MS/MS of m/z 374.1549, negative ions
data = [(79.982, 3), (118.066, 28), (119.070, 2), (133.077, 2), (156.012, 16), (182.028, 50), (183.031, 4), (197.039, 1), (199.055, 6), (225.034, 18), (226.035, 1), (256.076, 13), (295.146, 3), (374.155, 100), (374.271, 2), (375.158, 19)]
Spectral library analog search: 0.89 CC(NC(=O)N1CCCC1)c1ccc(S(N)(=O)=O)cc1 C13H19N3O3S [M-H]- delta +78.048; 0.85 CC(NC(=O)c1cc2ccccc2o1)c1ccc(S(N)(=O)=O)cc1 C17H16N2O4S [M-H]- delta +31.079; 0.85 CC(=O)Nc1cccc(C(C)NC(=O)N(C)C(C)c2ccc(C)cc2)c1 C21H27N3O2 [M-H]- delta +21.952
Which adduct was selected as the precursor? [M-H]-
Proposed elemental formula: C19H25N3O3S
Write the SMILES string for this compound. Cc1ccc(CN(C)C(=O)NC(C)c2ccc(S(N)(=O)=O)cc2)c(C)c1
Name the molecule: 3-[(2,4-dimethylphenyl)methyl]-3-methyl-1-[1-(4-sulfamoylphenyl)ethyl]urea
MS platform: Bruker timsTOF Pro 2
Energy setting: 20/40/60 eV combined
CCS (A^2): 187.2
